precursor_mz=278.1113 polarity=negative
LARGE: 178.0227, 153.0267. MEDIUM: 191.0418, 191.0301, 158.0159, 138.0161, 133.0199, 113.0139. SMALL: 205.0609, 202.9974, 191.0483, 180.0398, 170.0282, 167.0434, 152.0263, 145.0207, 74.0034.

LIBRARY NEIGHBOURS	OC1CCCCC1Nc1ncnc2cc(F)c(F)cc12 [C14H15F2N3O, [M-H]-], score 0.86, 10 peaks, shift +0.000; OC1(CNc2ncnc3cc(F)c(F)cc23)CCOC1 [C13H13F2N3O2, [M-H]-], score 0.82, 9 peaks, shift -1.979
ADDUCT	[M-H]-
FORMULA	C14H15F2N3O
RDBE	8
SMILES	Fc1cc2ncnc(NCC3CCCOC3)c2cc1F
INSTRUMENT	Bruker timsTOF Pro 2
COLLISION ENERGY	60 eV
CCS	174.2
